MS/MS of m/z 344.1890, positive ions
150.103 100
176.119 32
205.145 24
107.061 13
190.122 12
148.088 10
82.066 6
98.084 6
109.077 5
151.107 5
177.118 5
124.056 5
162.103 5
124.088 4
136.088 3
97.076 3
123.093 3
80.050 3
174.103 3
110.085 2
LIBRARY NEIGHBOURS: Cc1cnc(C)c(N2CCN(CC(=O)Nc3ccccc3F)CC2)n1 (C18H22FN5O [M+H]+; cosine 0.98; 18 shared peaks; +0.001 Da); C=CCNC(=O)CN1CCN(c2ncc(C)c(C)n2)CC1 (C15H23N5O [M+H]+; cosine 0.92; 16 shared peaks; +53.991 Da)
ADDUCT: [M+H]+
CANDIDATE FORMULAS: C18H22FN5O (+2.6 ppm), C11H30N5O3PS (+3.0 ppm), C19H31Cl2N (-4.8 ppm), C17H26FNO5 (+6.5 ppm), C16H32Cl2FNO (-8.1 ppm); 36 CHNOPSFCl formulas within 10 ppm
FORMULA: C18H22FN5O
GROUPS: amide; tertiary amine; benzene ring; piperazine; aryl fluoride
SMILES: Cc1cnc(C)c(N2CCN(CC(=O)Nc3ccc(F)cc3)CC2)n1
INSTRUMENT: Bruker timsTOF Pro 2
COLLISION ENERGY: 40 eV
CCS: 186.9
